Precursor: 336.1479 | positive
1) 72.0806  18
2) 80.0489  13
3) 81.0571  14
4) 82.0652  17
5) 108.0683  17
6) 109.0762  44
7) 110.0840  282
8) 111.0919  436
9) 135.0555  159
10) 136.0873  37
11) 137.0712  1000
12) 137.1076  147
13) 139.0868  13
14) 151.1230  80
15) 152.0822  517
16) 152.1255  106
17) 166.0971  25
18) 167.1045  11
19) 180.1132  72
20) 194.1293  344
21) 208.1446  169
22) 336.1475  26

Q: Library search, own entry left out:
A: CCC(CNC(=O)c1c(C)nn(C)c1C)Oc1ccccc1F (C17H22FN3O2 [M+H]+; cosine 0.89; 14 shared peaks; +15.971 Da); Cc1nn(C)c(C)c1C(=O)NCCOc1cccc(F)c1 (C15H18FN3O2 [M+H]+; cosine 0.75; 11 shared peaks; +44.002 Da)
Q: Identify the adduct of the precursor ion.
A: [M+H]+
Q: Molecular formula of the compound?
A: C17H22ClN3O2
Q: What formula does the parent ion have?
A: C17H23ClN3O2+
Q: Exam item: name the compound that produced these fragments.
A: N-[2-(2-chlorophenoxy)butyl]-1,3,5-trimethyl-1H-pyrazole-4-carboxamide
Q: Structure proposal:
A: C(CC)(CNC(=O)c1c(C)nn(C)c1C)Oc1ccccc1Cl
Q: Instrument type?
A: Bruker timsTOF Pro 2
Q: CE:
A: 40 eV
Q: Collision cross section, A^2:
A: 180.7
